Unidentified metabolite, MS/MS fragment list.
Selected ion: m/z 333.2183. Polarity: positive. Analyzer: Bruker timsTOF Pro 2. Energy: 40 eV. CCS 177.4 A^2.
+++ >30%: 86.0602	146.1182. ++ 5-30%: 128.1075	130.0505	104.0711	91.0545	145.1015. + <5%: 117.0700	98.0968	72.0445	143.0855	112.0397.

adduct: [M+H]+
formula: C19H28N2O3
rdbe: 7
smiles: CC(O)CC1COCCN1C(=O)NCC1(Cc2ccccc2)CC1
name: N-[(1-benzylcyclopropyl)methyl]-3-(2-hydroxypropyl)morpholine-4-carboxamide
